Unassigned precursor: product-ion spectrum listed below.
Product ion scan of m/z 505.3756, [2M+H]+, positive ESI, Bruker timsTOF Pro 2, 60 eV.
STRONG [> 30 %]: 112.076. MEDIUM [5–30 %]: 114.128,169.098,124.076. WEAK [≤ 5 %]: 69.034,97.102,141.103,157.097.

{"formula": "C14H24N2O2", "smiles": "CC1CC(=O)NC(C(=O)NC2C(C)(C)C2(C)C)C1"}
